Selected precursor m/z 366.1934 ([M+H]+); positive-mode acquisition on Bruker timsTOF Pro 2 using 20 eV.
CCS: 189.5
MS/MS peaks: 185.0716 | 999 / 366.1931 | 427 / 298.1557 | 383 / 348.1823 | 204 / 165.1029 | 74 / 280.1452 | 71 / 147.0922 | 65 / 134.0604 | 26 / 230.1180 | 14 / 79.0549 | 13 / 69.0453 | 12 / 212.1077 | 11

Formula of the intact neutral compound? C20H23N5O2
Neutral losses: H2O (water) to 348.1823
Functional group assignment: amide; alcohol; benzene ring; pyrazole
Propose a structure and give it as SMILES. O=C(NC1CC(Cn2cccn2)CC1O)c1ccccc1Cn1cccn1
Assigned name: rac-N-[(1R,2R)-2-hydroxy-4-[(1H-pyrazol-1-yl)methyl]cyclopentyl]-2-[(1H-pyrazol-1-yl)methyl]benzamide
